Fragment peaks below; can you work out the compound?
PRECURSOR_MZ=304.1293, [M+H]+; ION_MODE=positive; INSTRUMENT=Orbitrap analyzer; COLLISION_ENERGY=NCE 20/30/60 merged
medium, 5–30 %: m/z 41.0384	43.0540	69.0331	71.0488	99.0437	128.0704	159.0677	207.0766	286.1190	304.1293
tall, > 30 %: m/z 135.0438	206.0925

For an [M+H]+ ion, the uncharged species has mass 304.1293 - 1.0073 = 303.1220 Da.
5 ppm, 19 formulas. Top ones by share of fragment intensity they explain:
C15H17N3O4 +0.4 ppm, 100%
C10H18ClN7O2 +3.2 ppm, 76%
C9H18N7O3P +3.8 ppm, 100%
Candidate C15H17N3O4 preferred (+0.4 ppm, RDBE 9); candidates such as C9H18N7O3P achieve the same coverage only with more heteroatom kinds.
Consistent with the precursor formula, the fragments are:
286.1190 C15H16N3O3+, loss of water (H2O)
206.0925 C10H12N3O2+, loss of C5H6O2
128.0704 C6H10NO2+, loss of C9H8N2O2
99.0437 C5H7O2+, loss of C10H11N3O2
71.0488 C4H7O+, loss of C11H11N3O3
69.0331 C4H5O+, loss of C11H13N3O3
43.0540 C3H7+, loss of C12H11N3O4
41.0384 C3H5+, loss of C12H13N3O4
Which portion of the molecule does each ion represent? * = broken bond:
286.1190 *CCC(C*)C(=O)NCc1noc(-c2ccc(OC)cc2)n1
206.0925 *NCc1noc(-c2ccc(OC)cc2)n1
128.0704 *CNC(=O)C1CCOC1
99.0437 *C(=O)C1CCOC1
Answer: N-{[5-(4-METHOXYPHENYL)-1,2,4-OXADIAZOL-3-YL]METHYL}OXOLANE-3-CARBOXAMIDE; C15H17N3O4; COc1ccc(-c2nc(CNC(=O)C3CCOC3)no2)cc1
Positional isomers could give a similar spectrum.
